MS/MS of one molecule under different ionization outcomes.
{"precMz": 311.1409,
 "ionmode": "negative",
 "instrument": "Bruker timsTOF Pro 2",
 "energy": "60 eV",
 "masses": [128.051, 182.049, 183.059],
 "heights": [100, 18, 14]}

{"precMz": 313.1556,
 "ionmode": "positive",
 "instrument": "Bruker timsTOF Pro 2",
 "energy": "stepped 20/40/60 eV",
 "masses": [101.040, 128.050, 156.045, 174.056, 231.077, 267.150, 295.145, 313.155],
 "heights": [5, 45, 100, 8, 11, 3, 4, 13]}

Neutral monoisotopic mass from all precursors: 312.1482 from 311.1409 as [M-H]-; 312.1483 from 313.1556 as [M+H]+.
Best-fit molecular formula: C18H20N2O3. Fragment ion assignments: from the [M-H]- precursor, 182.049 C11H6N2O-; 128.051 C9H6N-. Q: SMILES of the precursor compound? O=C(O)CN(C(=O)c1cccc2cccnc12)C1CCCCC1. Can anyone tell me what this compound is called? 2-[N-cyclohexyl-1-(quinolin-8-yl)formamido]acetic acid.
